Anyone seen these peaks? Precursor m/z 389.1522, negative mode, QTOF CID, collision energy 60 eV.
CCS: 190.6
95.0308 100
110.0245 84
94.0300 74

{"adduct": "[M+HCOO]-", "neutral_mass": "344.1536", "formula": "C19H21FN2O3", "rdbe": "10", "smiles": "C1(C(NC(=O)C(C)NC(=O)c2ccoc2)c2ccc(F)cc2)CCC1"}
